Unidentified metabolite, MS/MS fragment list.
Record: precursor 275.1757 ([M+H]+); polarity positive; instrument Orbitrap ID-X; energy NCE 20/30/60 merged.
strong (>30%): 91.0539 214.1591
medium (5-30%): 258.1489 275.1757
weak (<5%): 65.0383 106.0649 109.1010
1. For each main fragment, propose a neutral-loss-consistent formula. 258.1489 C16H20NO2+, 214.1591 C15H20N+, 91.0539 C7H7+
2. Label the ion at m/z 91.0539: C7H7+
3. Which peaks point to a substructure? 91.0539 = benzyl/tropylium
4. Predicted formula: C16H22N2O2
5. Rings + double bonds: 7
6. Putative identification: Benzyl (5-aminobicyclo[3.2.1]octan-1-yl)carbamate
7. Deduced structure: C12(NC(=O)OCc3ccccc3)CCCC(N)(CC1)C2
